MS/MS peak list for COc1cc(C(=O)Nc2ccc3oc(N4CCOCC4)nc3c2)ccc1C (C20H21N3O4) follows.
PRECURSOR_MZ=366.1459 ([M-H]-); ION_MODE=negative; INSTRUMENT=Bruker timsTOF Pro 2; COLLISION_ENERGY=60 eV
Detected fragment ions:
Ion m/z: 106.043,159.021,173.023,173.036,174.031,175.014,200.047,266.069
rel. int.: 100,6,9,10,21,6,31,5
Collision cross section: 203.2
